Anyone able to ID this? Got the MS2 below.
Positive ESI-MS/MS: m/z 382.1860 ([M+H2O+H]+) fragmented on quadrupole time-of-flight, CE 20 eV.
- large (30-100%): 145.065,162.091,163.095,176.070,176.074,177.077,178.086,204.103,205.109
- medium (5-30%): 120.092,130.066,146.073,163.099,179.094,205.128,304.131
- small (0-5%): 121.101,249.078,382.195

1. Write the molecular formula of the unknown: C20H21N5O2
2. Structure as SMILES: CN(C(=O)c1ccc2c(c1)nnn2C)C1CCN(Cc2ccccc2)C1=O
